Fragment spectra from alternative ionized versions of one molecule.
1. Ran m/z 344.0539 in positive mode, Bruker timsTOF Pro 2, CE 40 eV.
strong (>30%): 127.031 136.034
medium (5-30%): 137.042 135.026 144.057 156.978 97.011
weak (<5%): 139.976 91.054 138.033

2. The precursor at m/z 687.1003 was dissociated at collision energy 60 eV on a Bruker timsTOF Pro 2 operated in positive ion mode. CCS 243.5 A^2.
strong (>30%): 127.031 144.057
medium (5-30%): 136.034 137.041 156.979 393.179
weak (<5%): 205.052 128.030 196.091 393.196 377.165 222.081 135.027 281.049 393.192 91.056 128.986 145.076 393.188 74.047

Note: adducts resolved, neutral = 343.0466 from 344.0539 as [M+H]+; 343.0465 from 687.1003 as [2M+H]+.
Best-fit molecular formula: C13H14FN3O3S2. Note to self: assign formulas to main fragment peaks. from the [2M+H]+ precursor, 144.057 C5H7FN3O+, 127.031 C5H4FN2O+. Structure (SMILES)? Cc1[nH]nc(C(=O)NC2CC(C)S(=O)(=O)c3sccc32)c1F.
